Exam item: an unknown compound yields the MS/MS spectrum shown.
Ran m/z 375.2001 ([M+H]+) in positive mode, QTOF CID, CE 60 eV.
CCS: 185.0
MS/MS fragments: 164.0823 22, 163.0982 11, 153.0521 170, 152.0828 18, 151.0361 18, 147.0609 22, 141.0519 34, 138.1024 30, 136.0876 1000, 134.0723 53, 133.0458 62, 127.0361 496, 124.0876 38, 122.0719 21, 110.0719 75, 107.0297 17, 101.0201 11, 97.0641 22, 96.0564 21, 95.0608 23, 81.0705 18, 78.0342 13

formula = C20H24F2N4O
smiles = C1CCCC1(CNC(=O)C1CCc2nnc(C)n2C1)c1cccc(F)c1F
